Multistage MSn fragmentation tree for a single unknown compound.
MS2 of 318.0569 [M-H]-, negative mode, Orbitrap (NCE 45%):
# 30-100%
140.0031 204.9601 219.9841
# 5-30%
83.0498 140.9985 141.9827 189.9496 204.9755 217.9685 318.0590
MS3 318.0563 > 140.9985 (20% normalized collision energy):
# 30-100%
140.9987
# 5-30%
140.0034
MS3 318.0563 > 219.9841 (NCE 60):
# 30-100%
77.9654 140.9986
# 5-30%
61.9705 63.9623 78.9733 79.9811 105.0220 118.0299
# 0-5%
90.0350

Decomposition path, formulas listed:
C13H17ClNO4S- -(C6H10O)-> C7H7ClNO3S-
Best-fit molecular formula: C13H18ClNO4S. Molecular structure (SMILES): COc1ccc(S(=O)(=O)NCCC(O)C2CC2)cc1Cl.
